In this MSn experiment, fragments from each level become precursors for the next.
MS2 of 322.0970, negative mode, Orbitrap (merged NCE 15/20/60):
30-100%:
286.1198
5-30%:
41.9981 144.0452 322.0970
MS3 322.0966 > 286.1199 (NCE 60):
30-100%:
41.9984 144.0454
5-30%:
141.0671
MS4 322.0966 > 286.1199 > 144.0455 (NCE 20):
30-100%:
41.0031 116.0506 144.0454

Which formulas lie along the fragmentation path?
C15H17ClN3O3- -(ClH)-> C15H16N3O3- -(C6H10N2O2)-> C9H6NO-
{"adduct": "[M+Cl]-", "formula": "C15H17N3O3", "smiles": "CC(C)NC(=O)CNC(=O)c1ccnc(-c2ccco2)c1"}
